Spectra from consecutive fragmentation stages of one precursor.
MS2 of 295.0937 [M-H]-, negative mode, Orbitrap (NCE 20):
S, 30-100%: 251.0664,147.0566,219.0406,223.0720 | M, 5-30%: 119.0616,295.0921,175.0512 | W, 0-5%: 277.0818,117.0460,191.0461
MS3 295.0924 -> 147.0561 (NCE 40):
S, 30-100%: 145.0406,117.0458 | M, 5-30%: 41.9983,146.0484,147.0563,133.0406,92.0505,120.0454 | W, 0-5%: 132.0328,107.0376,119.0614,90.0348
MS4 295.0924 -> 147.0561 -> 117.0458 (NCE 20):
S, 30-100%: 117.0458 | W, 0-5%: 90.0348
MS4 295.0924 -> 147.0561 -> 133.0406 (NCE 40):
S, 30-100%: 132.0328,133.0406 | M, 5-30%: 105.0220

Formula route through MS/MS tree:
C13H15N2O6- -(C5H8O5)-> C8H7N2O- -(CH2O)-> C7H5N2-
C13H15N2O6- -(C5H8O5)-> C8H7N2O- -(CH2)-> C7H5N2O-
- Based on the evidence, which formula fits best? C13H16N2O6
- Which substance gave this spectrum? N--Formylantimycic acid methyl ester
- Give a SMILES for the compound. c1(C(=O)NC(C(=O)OC)C(C)O)cccc(NC=O)c1O
